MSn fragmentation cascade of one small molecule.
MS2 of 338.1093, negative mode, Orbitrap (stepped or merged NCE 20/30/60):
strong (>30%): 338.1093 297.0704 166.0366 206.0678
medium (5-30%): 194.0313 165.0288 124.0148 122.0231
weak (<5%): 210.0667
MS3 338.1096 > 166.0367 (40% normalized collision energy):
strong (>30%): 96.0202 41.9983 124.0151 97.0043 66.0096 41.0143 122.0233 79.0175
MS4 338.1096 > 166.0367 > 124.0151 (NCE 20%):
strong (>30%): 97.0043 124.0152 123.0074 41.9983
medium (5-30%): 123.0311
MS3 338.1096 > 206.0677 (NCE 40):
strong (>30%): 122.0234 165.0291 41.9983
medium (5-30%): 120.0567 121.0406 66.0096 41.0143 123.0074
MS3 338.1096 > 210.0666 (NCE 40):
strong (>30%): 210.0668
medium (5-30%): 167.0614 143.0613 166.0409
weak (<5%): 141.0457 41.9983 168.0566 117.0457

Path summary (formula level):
C13H16N5O6- -(C8H12O4)-> C5H4N5O2- -(CH2N2)-> C4H2N3O2-
Which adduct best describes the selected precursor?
[M-H]-
Formula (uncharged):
C13H17N5O6
What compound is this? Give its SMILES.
C=CCn1c(=O)n(C2OC(CO)C(O)C2O)c2[nH]c(N)nc(=O)c21
Annotated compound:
2-amino-9-[(2R,3R,4S,5R)-3,4-dihydroxy-5-(hydroxymethyl)oxolan-2-yl]-6-hydroxy-7-prop-2-enylpurin-8-one
